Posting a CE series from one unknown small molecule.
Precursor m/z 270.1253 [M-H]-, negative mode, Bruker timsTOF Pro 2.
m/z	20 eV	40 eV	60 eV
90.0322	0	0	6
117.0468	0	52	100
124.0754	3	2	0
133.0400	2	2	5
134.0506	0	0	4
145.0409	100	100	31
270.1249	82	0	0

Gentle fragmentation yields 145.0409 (C8H5N2O-) as the main ion, while stronger fragmentation makes 117.0468 (C7H5N2-) the main ion.
Annotate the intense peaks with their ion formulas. 145.0409 C8H5N2O-, 117.0468 C7H5N2-. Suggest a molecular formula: C15H17N3O2. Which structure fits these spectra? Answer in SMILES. O=C(NCc1ccc2[nH]c(=O)[nH]c2c1)C1CC=CCC1.
